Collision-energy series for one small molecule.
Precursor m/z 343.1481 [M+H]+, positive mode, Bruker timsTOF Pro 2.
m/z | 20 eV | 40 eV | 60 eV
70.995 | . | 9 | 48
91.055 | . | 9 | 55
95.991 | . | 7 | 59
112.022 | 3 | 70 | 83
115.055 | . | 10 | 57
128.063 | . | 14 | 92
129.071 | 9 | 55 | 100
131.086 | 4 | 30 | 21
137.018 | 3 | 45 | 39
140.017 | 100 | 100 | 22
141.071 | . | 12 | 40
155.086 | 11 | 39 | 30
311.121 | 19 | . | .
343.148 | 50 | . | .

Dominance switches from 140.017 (C6H6NOS+) to 129.071 (C10H9+) across the collision energy range.
{"fragments": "311.121 C18H19N2OS+, 155.086 C12H11+, 141.071 C11H9+, 140.017 C6H6NOS+, 137.018 C6H5N2S+, 131.086 C10H11+, 129.071 C10H9+, 128.063 C10H8+", "formula": "C19H22N2O2S", "smiles": "COCc1nc(C)c(C(=O)NCC2C3CCc4ccccc4C32)s1"}
